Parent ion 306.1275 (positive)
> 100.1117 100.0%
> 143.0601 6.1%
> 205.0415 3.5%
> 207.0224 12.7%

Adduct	[M+H]+
Formula	C15H19N3O2S
Smiles	C1CC(C)CCN1S(=O)(=O)Nc1cccc2cccnc12
Instrument	Orbitrap ID-X
Collision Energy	NCE 20
